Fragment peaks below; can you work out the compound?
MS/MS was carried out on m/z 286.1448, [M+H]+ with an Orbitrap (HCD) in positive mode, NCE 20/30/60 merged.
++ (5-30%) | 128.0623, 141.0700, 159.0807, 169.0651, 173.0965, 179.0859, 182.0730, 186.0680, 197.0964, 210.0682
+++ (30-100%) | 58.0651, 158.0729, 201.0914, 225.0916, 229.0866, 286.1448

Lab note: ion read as [M+H]+, so M = 286.1448 - 1.0073 = 285.1375 Da.
Accurate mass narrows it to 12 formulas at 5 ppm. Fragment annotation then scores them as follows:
C9H21ClFN5O2 +2.6 ppm, 62%
C8H21FN5O3P +3.2 ppm, 81%
C17H19NO3 +3.6 ppm, 100%
Chosen: C17H19NO3. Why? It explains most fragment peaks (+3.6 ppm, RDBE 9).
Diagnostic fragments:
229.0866 C14H13O3+, loss of C3H7N
225.0916 C15H13O2+, loss of C2H7NO
201.0914 C13H13O2+, loss of C4H7NO
197.0964 C14H13O+, loss of C3H7NO2
173.0965 C12H13O+, loss of C5H7NO2
158.0729 C11H10O+, loss of C6H10NO2
58.0651 C3H8N+, loss of C14H12O3
Identified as Galanthaminone (C17H19NO3); SMILES: COc1ccc2c3c1OC1CC(=O)C=CC31CCN(C)C2
Compound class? Amaryllidaceae alkaloids / Galanthamine-type amaryllidaceae alkaloids
Family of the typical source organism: Amaryllidaceae
